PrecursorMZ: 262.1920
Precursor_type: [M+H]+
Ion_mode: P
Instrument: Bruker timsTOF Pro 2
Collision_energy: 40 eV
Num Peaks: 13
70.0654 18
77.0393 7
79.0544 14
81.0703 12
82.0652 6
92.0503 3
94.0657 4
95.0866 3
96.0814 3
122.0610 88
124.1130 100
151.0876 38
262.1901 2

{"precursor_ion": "C15H24N3O+", "fragments": "151.0876 C8H11N2O+; 124.1130 C8H14N+; 122.0610 C7H8NO+", "formula": "C15H23N3O", "smiles": "COc1cccc(CNCC2CN3CCC2CC3)n1"}
